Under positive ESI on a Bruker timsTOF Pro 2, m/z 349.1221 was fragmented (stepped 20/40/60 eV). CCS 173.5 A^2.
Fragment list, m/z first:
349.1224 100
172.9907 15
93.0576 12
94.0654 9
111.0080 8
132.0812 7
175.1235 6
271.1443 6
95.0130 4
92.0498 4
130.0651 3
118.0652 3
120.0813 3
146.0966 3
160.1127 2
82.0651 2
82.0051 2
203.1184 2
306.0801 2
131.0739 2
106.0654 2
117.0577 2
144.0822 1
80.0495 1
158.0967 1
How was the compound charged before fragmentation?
[M+H]+
Parent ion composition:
C17H21N2O4S+
Formula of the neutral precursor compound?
C17H20N2O4S
Moieties:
amide; sulfone; pyridine; piperidine; furan
Give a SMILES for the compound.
c1ccncc1CC1CCN(C(=O)c2ccc(S(C)(=O)=O)o2)CC1
